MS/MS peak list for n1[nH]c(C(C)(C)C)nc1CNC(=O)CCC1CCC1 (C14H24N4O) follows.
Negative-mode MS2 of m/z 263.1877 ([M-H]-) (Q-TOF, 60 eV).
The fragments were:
mass <- c(94.0664, 108.0568, 108.0821, 109.0644, 121.0661, 122.0708, 124.0883, 126.0916, 137.0831, 137.0951, 151.0975, 153.1143)
y <- c(16, 24, 3, 3, 2, 3, 6, 14, 100, 62, 2, 32)
ann <- c("C6H8N-", "C5H6N3-", "C7H10N-", "C7H9O-", "C8H9O-", "C6H8N3-", "C6H10N3-", "C7H12NO-", "C6H9N4-", NA, "C7H11N4-", "C7H13N4-")
